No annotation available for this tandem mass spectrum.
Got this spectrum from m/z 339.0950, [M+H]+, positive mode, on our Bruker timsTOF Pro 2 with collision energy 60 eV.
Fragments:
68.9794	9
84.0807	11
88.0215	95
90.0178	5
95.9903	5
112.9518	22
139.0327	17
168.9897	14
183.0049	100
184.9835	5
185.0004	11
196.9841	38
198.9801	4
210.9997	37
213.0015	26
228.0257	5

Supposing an [M+H]+ ion, M works out to 339.0950 - 1.0073 = 338.0877 Da.
For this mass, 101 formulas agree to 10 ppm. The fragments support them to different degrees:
C8H17F3N4O5S +1.6 ppm, 80%
C14H18N4O2S2 +1.8 ppm, 90%
C13H20ClFN2O3S +3.0 ppm, 86%
C12H20FN2O4PS +3.5 ppm, 83%
C14H18N4O2S2 (+1.8 ppm, RDBE 8) gives the best fit to the product ions.
Breaking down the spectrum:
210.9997 C8H7N2OS2+, loss of C6H12N2O
196.9841 C7H5N2OS2+, loss of C7H14N2O
183.0049 C7H7N2S2+, loss of C7H12N2O2
168.9897 C6H5N2S2+, loss of C8H14N2O2
84.0807 C5H10N+, loss of C9H9N3O2S2
Which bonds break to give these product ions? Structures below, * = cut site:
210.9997 *C(=O)c1cc2sc(N(C)C)nc2s1
183.0049 *c1cc2sc(N(C)C)nc2s1
In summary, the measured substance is CN(C)c1nc2sc(C(=O)NC3CCCCNC3=O)cc2s1, of composition C14H18N4O2S2.
